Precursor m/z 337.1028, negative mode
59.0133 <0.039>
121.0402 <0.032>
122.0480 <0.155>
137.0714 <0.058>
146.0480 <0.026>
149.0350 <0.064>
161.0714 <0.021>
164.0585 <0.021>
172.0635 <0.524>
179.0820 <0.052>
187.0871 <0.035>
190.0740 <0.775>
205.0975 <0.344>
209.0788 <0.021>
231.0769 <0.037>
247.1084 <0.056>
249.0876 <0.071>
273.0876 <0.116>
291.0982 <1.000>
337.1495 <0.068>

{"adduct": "[M+HCOO]-", "formula": "C14H16N2O5", "neutral_losses": "CH2O2 (formic acid from the adduct) to 291.0982", "smiles": "COc1ccc(NC(C)=O)c(NC(=O)C2CC2C(=O)O)c1", "instrument": "Orbitrap ID-X", "collision_energy": "merged NCE 20/45/60"}
